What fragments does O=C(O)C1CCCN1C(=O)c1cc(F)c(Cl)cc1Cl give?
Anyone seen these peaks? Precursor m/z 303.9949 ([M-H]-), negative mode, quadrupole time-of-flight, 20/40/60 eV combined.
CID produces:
strong (>30%): 162.951 [C6H2Cl2F-] 224.029 [C11H8ClFNO-] 303.994 [C12H9Cl2FNO3-]
medium (5-30%): 195.997 [C9H4ClFNO-] 204.022 [C11H7ClNO-] 239.999 [C11H8Cl2NO-] 260.005 [C11H9Cl2FNO-]
weak (<5%): 188.051 [C11H7FNO-]
CCS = 162.2
